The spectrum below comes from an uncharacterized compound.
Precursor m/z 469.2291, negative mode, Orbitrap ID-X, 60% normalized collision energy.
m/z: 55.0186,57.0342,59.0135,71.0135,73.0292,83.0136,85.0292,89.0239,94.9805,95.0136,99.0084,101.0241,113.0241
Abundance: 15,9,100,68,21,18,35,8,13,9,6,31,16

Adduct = [M-H]-
Formula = C20H38O12
Class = Fatty Acyls / Fatty acyl glycosides
Groups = alcohol; glycoside
Smiles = CC(C)CCC(O)CCOC1OC(CO)C(O)C(O)C1OC1OC(CO)C(O)C(O)C1O
